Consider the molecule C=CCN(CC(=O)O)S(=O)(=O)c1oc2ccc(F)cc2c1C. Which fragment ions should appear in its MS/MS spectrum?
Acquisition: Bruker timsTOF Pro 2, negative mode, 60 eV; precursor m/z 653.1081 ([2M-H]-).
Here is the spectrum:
strong (>30%): 149.041 [C9H6FO-]
medium (5-30%): 121.046 [C8H6F-] 165.035 213.003 [C9H6FO3S-] 268.045 [C12H11FNO3S-]
CCS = 228.7
